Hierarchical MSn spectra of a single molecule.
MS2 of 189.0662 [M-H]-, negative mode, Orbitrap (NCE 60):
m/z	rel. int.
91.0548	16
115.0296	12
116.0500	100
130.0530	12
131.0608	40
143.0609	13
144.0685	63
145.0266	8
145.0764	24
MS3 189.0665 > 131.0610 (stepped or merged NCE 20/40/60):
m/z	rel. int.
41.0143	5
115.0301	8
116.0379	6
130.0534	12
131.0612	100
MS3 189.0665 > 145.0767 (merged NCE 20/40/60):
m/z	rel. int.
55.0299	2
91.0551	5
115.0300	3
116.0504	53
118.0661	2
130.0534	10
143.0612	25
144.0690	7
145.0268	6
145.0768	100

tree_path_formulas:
C10H9N2O2- -(C2H2O2)-> C8H7N2-
C10H9N2O2- -(CO2)-> C9H9N2-
FORMULA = C10H10N2O2
SMILES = Cc1ccc2ncn(CC(=O)O)c2c1
